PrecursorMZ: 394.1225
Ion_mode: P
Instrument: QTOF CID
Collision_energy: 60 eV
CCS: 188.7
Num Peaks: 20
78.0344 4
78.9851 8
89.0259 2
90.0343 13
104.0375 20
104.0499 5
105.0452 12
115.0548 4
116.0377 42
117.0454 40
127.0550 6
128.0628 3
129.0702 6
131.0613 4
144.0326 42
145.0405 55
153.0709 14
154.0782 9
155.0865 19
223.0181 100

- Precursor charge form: [M+H]+
- Give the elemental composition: C21H19N3O3S
- What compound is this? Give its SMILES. c12ccccn1c(S(C)(=O)=O)nc2C(=O)NCCc1cccc2ccccc12
